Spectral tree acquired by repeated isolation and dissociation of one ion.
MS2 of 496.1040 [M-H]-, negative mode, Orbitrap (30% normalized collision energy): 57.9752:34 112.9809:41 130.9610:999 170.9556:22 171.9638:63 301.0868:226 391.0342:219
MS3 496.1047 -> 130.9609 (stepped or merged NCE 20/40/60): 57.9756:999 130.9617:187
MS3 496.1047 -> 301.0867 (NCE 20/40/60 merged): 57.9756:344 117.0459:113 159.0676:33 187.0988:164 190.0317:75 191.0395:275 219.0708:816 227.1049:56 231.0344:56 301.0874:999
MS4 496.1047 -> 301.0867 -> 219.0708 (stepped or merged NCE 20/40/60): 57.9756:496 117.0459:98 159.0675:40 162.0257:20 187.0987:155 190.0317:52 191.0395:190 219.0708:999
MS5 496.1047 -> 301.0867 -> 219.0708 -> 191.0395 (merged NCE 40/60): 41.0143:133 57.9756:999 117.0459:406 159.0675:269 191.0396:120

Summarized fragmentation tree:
C22H22N7OS3- -(C20H21N4OS)-> C2HN3S2-
Neutral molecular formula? C22H23N7OS3. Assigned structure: CCn1c(SCC(=O)Nc2nnc(SCc3cccc(C)c3)s2)nnc1-c1ccc(N)cc1.
